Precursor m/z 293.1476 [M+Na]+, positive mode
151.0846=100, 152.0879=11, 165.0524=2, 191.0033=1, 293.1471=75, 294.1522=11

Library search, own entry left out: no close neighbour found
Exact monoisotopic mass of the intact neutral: 270.1580
Best-fit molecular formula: C13H22N2O4
Give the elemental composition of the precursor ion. C13H22N2NaO4+
Give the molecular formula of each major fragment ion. 151.0846 C6H12N2NaO+
Which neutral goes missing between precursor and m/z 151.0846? C7H10O3
Which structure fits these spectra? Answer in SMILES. CNC(=O)C1CCCN1C(=O)CC(C)(C)CC(=O)O
State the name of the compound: 3,3-dimethyl-5-[2-(methylcarbamoyl)pyrrolidin-1-yl]-5-oxopentanoic acid
Instrument: Bruker timsTOF Pro 2
Collision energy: stepped 20/40/60 eV
CCS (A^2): 165.4
